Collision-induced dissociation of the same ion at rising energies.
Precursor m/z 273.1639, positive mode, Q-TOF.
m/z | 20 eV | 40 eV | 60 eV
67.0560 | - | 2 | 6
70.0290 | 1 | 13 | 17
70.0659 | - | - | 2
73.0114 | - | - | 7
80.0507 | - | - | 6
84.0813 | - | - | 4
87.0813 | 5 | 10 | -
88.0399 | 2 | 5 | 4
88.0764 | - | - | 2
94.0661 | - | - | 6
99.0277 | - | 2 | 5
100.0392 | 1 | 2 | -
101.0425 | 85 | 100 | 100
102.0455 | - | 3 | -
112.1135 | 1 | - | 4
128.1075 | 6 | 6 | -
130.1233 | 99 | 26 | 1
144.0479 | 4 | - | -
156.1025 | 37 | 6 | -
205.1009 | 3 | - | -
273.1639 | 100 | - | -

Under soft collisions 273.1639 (C13H25N2O2S+) leads; under hard collisions 101.0425 (C5H9S+) leads.
Q: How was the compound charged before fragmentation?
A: [M+H]+
Q: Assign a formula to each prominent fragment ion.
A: 156.1025 C8H14NO2+; 130.1233 C7H16NO+; 101.0425 C5H9S+; 87.0813 C5H11O+; 70.0290 C3H4NO+
Q: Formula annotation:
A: C13H24N2O2S
Q: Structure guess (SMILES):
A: C1CCC(CNC(=O)N2CCOC(C)(CC)C2)S1
